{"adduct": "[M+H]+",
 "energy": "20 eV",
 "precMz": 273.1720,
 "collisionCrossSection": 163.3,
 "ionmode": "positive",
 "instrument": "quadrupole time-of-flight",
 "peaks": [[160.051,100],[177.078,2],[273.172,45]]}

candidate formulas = C12H21FN4O2 (-0.5 ppm), C13H25N2O2P (-2.4 ppm), C15H20N4O (+3.7 ppm), C9H22F2N4O3 (-4.7 ppm), C15H28S2 (+5.4 ppm); 11 CHNOPSFCl formulas within 10 ppm
formula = C15H20N4O
fragments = 160.051 C8H6N3O+
smiles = Cc1ccn2ncc(C(=O)N3C(C)CCC3(C)C)c2n1
